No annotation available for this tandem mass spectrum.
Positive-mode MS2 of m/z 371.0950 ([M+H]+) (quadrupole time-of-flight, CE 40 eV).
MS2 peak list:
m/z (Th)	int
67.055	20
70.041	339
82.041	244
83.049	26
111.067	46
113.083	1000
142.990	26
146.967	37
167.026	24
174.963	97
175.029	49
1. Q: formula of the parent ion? C15H20ClN4O3S+
2. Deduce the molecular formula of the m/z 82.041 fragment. C3H4N3+
3. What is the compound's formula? C15H19ClN4O3S
4. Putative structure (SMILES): CN(Cc1nnc[nH]1)S(=O)(=O)c1cc(Cl)ccc1OCCC1CC1
